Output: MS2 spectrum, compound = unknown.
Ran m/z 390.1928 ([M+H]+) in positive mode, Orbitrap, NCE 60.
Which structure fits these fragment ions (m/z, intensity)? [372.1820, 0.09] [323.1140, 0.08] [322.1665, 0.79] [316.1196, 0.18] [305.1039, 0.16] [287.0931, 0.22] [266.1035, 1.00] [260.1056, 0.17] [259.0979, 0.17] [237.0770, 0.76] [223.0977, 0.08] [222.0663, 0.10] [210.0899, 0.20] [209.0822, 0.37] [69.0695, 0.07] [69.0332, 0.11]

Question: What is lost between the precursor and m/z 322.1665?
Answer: C4H4O
Question: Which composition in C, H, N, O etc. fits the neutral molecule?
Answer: C22H23N5O2
Question: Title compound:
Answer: Solcitinib
Question: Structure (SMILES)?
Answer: CC1(C)CN(C(=O)c2ccc(-c3cccc4nc(NC(=O)C5CC5)nn34)cc2)C1
